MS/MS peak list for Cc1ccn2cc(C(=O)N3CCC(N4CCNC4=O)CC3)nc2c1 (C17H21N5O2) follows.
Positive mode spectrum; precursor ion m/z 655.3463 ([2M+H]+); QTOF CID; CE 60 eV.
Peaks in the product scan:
328.177 | 90
245.105 | 21
242.127 | 47
159.054 | 100
